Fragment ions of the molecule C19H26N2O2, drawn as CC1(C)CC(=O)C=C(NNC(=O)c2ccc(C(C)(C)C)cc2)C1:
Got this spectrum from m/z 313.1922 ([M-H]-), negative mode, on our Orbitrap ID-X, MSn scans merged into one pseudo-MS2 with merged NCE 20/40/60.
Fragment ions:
41.9982 22 / 57.0342 3 / 81.0345 3 / 82.0298 2 / 122.0612 13 / 138.0922 51 / 139.0763 3 / 176.1076 10 / 231.1500 5 / 313.1920 100
